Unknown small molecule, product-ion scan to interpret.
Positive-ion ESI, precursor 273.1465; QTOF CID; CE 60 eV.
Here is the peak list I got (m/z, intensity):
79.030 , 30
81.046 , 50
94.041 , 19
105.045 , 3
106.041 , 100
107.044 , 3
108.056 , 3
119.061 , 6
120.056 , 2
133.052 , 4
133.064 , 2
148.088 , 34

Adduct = [M+H]+
Formula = C13H16N6O
Smiles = O=C(NCc1ncc[nH]1)c1ccnc(N2CCCC2)n1
